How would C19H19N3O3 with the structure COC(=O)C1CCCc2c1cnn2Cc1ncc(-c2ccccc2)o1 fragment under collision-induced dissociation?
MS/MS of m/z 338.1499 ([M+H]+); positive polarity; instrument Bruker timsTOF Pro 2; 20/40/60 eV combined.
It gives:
77.039; 11 = C6H5+ | 103.055; 100 | 105.034; 10 | 158.061; 79 = C10H8NO+ | 338.151; 11 = C19H20N3O3+
